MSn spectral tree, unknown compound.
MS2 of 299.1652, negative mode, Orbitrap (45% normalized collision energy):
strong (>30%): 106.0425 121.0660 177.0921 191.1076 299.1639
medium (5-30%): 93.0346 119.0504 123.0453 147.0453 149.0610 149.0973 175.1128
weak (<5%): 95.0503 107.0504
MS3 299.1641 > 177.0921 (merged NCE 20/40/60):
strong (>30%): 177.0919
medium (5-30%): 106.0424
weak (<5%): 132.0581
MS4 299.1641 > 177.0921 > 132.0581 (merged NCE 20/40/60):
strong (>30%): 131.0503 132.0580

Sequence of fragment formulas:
C19H23O3- -(C8H10O)-> C11H13O2- -(C2H5O)-> C9H8O-
{"adduct": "[M-H]-", "formula": "C19H24O3", "class": "Phenylpropanoids and polyketides > Diarylheptanoids > Linear diarylheptanoids", "np_class": "Shikimates and Phenylpropanoids / Diarylheptanoids / Linear diarylheptanoids", "smiles": "Oc1ccc(CCCCC(O)CCc2ccc(O)cc2)cc1", "name": "(+)-Centrolobol"}
